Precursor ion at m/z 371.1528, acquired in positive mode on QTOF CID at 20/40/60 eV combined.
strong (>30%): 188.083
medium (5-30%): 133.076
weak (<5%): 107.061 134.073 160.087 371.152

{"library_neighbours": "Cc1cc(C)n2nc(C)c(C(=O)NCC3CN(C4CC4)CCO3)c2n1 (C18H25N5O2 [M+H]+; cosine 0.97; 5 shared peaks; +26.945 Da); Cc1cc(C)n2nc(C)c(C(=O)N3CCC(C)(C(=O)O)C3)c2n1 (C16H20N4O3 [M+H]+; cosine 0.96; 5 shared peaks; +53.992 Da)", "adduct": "[M+H]+", "neutral_mass": "370.1441", "formula": "C19H19FN4O3", "smiles": "Cc1cc(C)n2nc(C)c(C(=O)NCC(C(=O)O)c3ccc(F)cc3)c2n1"}
